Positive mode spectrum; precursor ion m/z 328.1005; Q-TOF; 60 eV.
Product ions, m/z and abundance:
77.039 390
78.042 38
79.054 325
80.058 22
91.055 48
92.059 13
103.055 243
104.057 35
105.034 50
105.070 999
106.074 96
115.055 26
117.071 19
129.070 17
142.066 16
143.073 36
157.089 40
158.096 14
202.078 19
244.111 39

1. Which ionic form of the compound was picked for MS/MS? [M+H]+
2. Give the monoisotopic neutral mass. 327.0929
3. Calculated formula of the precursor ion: C18H18NO3S+
4. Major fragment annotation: 105.070 C8H9+; 103.055 C8H7+; 91.055 C7H7+; 79.054 C6H7+; 77.039 C6H5+
5. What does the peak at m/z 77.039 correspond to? C6H5+
6. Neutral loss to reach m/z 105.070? C10H9NO3S
7. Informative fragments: 91.055 = benzyl/tropylium, 77.039 = phenyl
8. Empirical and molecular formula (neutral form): C18H17NO3S
9. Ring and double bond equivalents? 11
10. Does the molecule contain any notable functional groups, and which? benzene ring
11. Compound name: 3-{[(3-methylphenyl)methanesulfonyl]methyl}-5-phenyl-1,2-oxazole
12. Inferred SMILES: C(c1cccc(C)c1)S(=O)(=O)Cc1cc(-c2ccccc2)on1
